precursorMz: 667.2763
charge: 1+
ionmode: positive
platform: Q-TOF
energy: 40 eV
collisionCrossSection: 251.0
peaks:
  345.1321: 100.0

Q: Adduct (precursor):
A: [2M+Na]+
Q: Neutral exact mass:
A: 322.1430
Q: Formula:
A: C18H18N4O2
